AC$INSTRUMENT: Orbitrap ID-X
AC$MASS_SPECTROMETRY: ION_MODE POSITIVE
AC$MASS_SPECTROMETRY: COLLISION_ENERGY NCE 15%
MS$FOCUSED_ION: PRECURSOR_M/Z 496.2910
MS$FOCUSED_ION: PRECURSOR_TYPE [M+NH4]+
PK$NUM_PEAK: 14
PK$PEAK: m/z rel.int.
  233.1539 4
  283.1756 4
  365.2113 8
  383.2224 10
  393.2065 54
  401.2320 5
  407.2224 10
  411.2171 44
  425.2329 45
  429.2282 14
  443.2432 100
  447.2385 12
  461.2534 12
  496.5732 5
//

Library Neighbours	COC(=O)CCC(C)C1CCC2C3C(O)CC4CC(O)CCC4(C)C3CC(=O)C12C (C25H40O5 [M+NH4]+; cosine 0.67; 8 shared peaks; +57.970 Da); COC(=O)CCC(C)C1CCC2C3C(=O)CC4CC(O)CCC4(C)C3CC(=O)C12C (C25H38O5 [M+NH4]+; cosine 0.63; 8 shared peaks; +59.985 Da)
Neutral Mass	478.2567
Candidate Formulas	C27H42O3S2 (-0.8 ppm), C26H38O8 (+1.1 ppm), C16H35F4N8O2P (+3.1 ppm); 79 CHNOPSFCl formulas within 5 ppm
Formula	C26H38O8
Precursor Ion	C26H42NO8+
Fragments	461.2534 C26H37O7+; 447.2385 C25H35O7+; 443.2432 C26H35O6+; 429.2282 C25H33O6+; 425.2329 C26H33O5+; 411.2171 C25H31O5+; 407.2224 C26H31O4+; 393.2065 C25H29O4+
Class	Eicosanoids
Smiles	C12(C)CCC(C(C)(C)O)C(C)(CCC(=O)O)C1CC(=C)C1(C)C(=O)C(C)(O)C(=O)C12C(=O)OC
